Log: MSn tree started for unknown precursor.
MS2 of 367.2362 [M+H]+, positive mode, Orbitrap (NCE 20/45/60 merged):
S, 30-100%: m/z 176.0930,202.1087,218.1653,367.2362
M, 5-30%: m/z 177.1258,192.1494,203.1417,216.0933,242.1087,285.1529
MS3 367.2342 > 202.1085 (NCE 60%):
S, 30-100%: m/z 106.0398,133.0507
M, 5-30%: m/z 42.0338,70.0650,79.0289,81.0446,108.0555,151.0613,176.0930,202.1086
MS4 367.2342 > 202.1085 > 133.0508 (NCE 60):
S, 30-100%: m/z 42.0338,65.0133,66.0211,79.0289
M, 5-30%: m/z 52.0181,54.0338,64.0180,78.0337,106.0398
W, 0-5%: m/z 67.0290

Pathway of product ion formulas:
C19H27N8+ -(C9H15N3)-> C10H12N5+ -(C4H7N)-> C6H5N4+
Neutral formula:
C19H26N8
Q: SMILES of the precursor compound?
Cc1nc(N2CCN(c3ncnc4ncn(C)c34)CC2)cc(C(C)(C)C)n1
